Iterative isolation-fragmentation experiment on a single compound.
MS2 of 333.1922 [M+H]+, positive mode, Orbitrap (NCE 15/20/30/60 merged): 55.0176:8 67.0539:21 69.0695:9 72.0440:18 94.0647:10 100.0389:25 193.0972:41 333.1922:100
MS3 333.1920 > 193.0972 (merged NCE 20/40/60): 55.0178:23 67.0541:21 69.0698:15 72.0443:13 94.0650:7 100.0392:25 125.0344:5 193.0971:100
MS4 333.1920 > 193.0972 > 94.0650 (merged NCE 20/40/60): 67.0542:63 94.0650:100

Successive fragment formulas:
C17H25N4O3+ -(C7H12N2O)-> C10H13N2O2+ -(C4H5NO2)-> C6H8N+
1. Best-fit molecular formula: C17H24N4O3
2. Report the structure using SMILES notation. O=C1CC2(CCN(C(=O)CCc3nnc(C4CCCC4)o3)C2)CN1
